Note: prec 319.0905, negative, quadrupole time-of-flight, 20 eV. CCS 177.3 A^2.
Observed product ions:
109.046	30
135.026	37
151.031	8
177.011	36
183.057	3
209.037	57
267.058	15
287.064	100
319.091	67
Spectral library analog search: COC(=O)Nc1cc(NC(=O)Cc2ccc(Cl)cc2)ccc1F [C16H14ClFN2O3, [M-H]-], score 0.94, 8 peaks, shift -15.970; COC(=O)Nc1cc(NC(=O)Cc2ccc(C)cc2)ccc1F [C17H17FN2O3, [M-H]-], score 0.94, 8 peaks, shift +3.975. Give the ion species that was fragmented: [M-H]-. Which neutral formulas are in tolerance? C16H14F2N2O3 (+1.6 ppm), C11H18ClFN6S (-2.6 ppm), C12H23Cl2FO4 (+6.4 ppm), C11H20F4N2S2 (-8.2 ppm); 71 CHNOPSFCl formulas within 10 ppm. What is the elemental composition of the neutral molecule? C16H14F2N2O3. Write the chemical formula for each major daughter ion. 287.064 C15H9F2N2O2-, 209.037 C9H6FN2O3-, 177.011 C8H2FN2O2-, 135.026 C8H4FO-, 109.046 C7H6F-. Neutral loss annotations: CH4O (methanol) to 287.064. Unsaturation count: 10. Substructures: amide; methoxy; carbamate; benzene ring; aryl fluoride. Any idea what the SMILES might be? COC(=O)Nc1cc(NC(=O)Cc2ccc(F)cc2)ccc1F.
